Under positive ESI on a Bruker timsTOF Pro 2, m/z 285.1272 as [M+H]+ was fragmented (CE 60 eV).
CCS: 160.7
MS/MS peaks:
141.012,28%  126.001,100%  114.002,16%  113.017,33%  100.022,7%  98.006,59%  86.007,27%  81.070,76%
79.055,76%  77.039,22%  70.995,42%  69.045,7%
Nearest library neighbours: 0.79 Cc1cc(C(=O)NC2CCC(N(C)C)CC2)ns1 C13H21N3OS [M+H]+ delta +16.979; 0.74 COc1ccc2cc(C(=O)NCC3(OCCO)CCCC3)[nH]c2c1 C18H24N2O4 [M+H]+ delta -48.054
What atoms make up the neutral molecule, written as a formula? C13H20N2O3S
What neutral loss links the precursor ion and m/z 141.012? C8H16O2
What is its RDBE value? 5
Structure, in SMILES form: COCc1ncsc1C(=O)NC1CCCCC1OC
What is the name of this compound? N-(2-methoxycyclohexyl)-4-(methoxymethyl)-1,3-thiazole-5-carboxamide
